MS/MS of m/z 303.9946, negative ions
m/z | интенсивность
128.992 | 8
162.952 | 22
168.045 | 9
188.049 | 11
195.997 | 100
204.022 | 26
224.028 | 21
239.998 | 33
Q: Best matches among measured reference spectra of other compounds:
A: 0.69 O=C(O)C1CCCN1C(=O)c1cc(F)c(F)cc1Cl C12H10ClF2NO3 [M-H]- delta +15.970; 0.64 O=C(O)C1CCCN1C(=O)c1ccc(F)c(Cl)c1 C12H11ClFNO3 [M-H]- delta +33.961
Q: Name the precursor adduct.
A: [M-H]-
Q: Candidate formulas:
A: C12H10Cl2FNO3 (-1.0 ppm), C11H2ClF2N7 (-3.1 ppm), C8H5F2N5O4S (-3.8 ppm), C9H6F6NO2P (-7.1 ppm), C9HF2N9S (-8.2 ppm); 65 CHNOPSFCl formulas within 10 ppm
Q: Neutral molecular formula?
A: C12H10Cl2FNO3
Q: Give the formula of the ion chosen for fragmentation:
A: C12H9Cl2FNO3-
Q: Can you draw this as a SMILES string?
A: O=C(O)C1CCCN1C(=O)c1cc(F)c(Cl)cc1Cl
Q: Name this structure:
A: (2R)-1-(2,4-dichloro-5-fluorobenzoyl)pyrrolidine-2-carboxylic acid
Q: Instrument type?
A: Bruker timsTOF Pro 2
Q: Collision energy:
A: 40 eV
Q: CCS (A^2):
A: 162.2
